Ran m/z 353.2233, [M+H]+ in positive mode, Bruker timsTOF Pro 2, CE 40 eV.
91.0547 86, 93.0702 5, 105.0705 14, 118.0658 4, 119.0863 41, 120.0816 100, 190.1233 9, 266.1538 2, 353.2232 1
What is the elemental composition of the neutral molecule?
C22H28N2O2
Which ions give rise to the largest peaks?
190.1233 C12H16NO+; 120.0816 C8H10N+; 119.0863 C9H11+; 118.0658 C8H8N+; 105.0705 C8H9+; 93.0702 C7H9+; 91.0547 C7H7+
Rings/DBs:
10
Resolved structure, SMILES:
CCC(C(=O)NCc1ccccc1CN1CCOCC1)c1ccccc1
What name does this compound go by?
N-({2-[(morpholin-4-yl)methyl]phenyl}methyl)-2-phenylbutanamide
